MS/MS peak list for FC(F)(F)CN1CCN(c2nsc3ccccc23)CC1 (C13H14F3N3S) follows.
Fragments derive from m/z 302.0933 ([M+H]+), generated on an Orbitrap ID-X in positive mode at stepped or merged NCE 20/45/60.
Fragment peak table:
{"peak_mz": [56.0493, 62.0182, 106.0460, 126.0522, 136.0213, 177.0481, 302.0939], "i": [0.07, 0.09, 0.12, 0.14, 0.10, 0.67, 1.00]}
